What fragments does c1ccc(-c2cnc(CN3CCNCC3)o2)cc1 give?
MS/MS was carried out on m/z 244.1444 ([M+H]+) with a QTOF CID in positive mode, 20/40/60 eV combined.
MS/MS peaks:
n;mass;INTENSITY
1;70.066;4
2;77.039;13
3;84.069;6
4;99.092;79
5;103.055;68
6;105.034;10
7;158.061;100
8;244.145;30
